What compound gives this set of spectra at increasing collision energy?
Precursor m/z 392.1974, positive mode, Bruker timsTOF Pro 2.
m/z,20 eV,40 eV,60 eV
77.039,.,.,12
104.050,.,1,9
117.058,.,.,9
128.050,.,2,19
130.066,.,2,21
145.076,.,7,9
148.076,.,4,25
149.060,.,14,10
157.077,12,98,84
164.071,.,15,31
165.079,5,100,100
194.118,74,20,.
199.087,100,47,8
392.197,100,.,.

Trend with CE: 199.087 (C12H11N2O+) dominant early, 165.079 (C9H11NO2+) dominant late.
Adduct	[M+H]+
Fragments	199.087 C12H11N2O+, 194.118 C11H16NO2+, 165.079 C9H11NO2+, 164.071 C9H10NO2+, 157.077 C10H9N2+, 149.060 C9H9O2+, 148.076 C9H10NO+, 130.066 C9H8N+
Formula	C23H25N3O3
Smiles	CCOc1cc2c(cc1NC(=O)CCc1cnn(-c3ccccc3)c1)OC(C)C2
